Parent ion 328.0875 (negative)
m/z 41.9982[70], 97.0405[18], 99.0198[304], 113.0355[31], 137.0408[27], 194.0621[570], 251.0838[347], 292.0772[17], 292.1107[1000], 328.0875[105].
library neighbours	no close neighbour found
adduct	[M+Cl]-
formula	C14H16FN3O3
smiles	C(=O)(NCC(C)(O)c1ccc(F)cc1)Nc1conc1C
instrument	Orbitrap ID-X
collision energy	NCE 20%
